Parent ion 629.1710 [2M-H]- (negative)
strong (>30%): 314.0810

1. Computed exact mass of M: 315.0887
2. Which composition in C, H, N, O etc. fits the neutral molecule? C15H14ClN5O
3. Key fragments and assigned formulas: 314.0810 C15H13ClN5O-
4. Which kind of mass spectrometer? Bruker timsTOF Pro 2
5. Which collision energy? 20 eV
6. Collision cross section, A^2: 273.2
